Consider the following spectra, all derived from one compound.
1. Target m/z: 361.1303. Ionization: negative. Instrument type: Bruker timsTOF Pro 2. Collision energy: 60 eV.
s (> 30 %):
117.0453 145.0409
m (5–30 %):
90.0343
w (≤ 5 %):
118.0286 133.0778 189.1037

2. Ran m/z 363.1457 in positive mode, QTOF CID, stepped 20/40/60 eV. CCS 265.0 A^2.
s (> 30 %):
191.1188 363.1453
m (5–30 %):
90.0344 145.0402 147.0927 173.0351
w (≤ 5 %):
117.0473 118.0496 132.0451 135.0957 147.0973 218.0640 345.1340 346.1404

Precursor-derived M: 362.1376 from 361.1303 as [M-H]-, 362.1384 from 363.1457 as [M+H]+.
{"formula": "C20H18N4O3", "fragments": "from the [M+H]+ precursor, 191.1188 C11H15N2O+, 173.0351 C9H5N2O2+, 147.0927 C9H11N2+, 145.0402 C8H5N2O+, 90.0344 C6H4N+", "smiles": "O=C(Nc1cccc(N2CCCCC2=O)c1)c1n[nH]c2ccccc2c1=O", "name": "4-oxo-N-[3-(2-oxopiperidin-1-yl)phenyl]-1,4-dihydrocinnoline-3-carboxamide"}
